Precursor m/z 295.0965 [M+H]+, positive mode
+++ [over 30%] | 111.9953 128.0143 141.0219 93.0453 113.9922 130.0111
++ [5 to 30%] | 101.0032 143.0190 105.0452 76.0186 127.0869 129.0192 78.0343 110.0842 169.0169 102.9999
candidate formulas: C8H12F2N6O4 (+1.4 ppm), C13H15ClN4O2 (+3.0 ppm), C10H15FN2O7 (+9.8 ppm); 47 CHNOPSFCl formulas within 10 ppm
formula: C13H15ClN4O2
fragments: 141.0219 C6H6ClN2+; 127.0869 C6H11N2O+; 111.9953 C5H3ClN+; 110.0842 C6H10N2+; 105.0452 C6H5N2+; 93.0453 C5H5N2+; 78.0343 C5H4N+; 76.0186 C5H2N+
rdbe: 8
smiles: Cc1nn(C)c(C)c1OCC(=O)Nc1ncccc1Cl
instrument: Bruker timsTOF Pro 2
collision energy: 60 eV
ccs: 168.6
